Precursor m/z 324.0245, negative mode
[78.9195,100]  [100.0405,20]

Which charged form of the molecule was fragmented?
[M-H]-
MolecularFormula:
C14H16BrNO3
Connectivity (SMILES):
Cc1cc(CCC(=O)NC2(C(=O)O)CC2)ccc1Br
Instrument:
Bruker timsTOF Pro 2
Energy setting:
60 eV
Collision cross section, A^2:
171.8
